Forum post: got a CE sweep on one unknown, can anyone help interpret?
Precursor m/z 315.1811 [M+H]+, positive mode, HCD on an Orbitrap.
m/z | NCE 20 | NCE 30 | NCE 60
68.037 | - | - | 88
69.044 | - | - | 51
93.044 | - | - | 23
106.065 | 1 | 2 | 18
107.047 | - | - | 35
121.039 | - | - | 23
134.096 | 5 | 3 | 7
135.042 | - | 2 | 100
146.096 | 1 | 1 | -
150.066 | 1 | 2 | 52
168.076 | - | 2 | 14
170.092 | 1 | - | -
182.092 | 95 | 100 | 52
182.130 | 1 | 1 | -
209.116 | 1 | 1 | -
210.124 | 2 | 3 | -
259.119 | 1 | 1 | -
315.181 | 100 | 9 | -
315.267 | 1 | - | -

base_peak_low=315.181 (C17H23N4O2+); base_peak_high=135.042 (C6H5N3O+)
Top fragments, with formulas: 182.092 C8H12N3O2+, 168.076 C7H10N3O2+, 150.066 C7H8N3O+, 135.042 C6H5N3O+, 121.039 C6H5N2O+, 107.047 C5H5N3+, 93.044 C5H5N2+. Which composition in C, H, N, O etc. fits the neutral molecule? C17H22N4O2. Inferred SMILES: COCc1nc(OC)cc(N2CC(C)(C)C2c2cccnc2)n1.
